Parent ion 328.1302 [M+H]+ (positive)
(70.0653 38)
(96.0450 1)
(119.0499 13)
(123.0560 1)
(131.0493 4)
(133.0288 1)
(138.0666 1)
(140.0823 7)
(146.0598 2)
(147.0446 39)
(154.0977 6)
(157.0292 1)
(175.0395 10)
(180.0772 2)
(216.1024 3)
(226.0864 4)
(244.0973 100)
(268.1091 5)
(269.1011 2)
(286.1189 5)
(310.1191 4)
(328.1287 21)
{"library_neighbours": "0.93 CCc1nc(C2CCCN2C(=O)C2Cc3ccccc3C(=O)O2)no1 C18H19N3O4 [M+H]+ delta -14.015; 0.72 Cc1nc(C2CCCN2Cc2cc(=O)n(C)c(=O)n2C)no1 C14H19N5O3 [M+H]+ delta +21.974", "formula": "C17H17N3O4", "precursor_ion": "C17H18N3O4+", "fragments": "244.0973 C14H14NO3+; 147.0446 C9H7O2+; 70.0653 C4H8N+", "smiles": "Cc1nc(C2CCCN2C(=O)C2Cc3ccccc3C(=O)O2)no1", "name": "3-[2-(5-methyl-1,2,4-oxadiazol-3-yl)pyrrolidine-1-carbonyl]-3,4-dihydro-1H-2-benzopyran-1-one", "instrument": "Bruker timsTOF Pro 2", "collision_energy": "20 eV", "ccs": "170.7"}
